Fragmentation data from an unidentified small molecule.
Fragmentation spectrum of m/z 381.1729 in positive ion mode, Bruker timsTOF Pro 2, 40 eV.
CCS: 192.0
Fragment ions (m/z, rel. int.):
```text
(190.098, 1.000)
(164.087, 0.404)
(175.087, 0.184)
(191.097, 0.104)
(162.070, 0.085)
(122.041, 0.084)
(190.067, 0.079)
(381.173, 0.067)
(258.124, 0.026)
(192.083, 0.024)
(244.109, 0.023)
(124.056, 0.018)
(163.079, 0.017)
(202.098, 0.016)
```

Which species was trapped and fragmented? [M+H]+
Which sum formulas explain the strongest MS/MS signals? 190.098 C10H12N3O+, 164.087 C10H11FN+, 162.070 C10H9FN+, 122.041 C7H5FN+
Peak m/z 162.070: C10H9FN+
Neutral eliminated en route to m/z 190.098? C11H10FNO
What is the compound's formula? C21H21FN4O2
Give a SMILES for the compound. Fc1ccccc1N1CCC(c2nc(-c3c4n(c(C)cc3=O)CCC4)no2)C1
Proposed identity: 8-{5-[1-(2-fluorophenyl)pyrrolidin-3-yl]-1,2,4-oxadiazol-3-yl}-5-methyl-1,2,3,7-tetrahydroindolizin-7-one
